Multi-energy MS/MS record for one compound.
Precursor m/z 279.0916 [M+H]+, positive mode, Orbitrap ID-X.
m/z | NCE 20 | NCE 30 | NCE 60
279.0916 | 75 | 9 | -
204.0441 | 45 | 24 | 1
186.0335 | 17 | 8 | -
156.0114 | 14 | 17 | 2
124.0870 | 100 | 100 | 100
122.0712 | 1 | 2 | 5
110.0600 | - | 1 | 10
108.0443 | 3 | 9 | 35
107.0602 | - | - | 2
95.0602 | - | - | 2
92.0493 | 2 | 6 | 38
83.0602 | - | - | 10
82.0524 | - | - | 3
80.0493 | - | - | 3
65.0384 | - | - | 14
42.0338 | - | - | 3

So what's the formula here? C12H14N4O2S
Putative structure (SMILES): Cc1cc(NS(=O)(=O)c2ccc(N)cc2)nc(C)n1
Identify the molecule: Sulfisomidine
